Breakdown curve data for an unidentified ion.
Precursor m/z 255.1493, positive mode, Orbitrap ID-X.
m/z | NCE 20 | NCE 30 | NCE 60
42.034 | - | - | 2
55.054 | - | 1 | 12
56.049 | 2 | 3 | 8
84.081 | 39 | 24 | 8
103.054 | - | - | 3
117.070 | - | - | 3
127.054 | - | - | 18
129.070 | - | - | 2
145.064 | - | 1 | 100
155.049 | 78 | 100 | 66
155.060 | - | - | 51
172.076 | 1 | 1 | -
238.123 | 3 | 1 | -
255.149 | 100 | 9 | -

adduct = [M+H]+
fragments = 155.049 C11H7O+, 127.054 C10H7+, 84.081 C5H10N+, 55.054 C4H7+
formula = C16H18N2O
smiles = O=C(NC1CCNCC1)c1ccc2ccccc2c1
